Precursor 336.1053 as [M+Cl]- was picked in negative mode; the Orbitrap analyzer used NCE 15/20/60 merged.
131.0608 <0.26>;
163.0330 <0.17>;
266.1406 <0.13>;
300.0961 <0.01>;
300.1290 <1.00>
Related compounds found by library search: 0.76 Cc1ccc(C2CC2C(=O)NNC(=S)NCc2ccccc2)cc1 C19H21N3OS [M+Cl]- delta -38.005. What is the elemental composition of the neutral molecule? C15H19N5S. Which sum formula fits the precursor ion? C15H19ClN5S-. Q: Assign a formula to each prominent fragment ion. 300.1290 C15H18N5S-, 163.0330 C8H7N2S-. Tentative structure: Cc1ccc(NC(=S)NN(C)c2nc(C)cnc2C)cc1. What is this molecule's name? 2-(3,6-dimethyl-2-pyrazinyl)-2-methyl-N-(4-methylphenyl)hydrazinecarbothioamide.
